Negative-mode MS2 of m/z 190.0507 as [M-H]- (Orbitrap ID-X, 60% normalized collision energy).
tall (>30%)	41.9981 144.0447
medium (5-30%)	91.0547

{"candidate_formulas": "C8H11F2NS (-0.3 ppm), C10H9NO3 (-1.4 ppm), C5H10ClN5O (+3.1 ppm)", "formula": "C10H9NO3", "smiles": "O=C(O)CN1Cc2ccccc2C1=O"}
